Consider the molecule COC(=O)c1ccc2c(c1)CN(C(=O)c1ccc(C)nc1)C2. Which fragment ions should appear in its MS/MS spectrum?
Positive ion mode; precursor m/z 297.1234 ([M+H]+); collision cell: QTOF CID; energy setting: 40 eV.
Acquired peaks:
78.0353 (0.03) = C5H4N+, 92.0501 (0.05) = C6H6N+, 93.0576 (0.05) = C6H7N+, 94.0658 (0.37) = C6H8N+, 120.0453 (0.03) = C7H6NO+, 122.0607 (1.00) = C7H8NO+, 147.0561 (0.06) = C8H7N2O+, 176.0719 (0.04) = C10H10NO2+
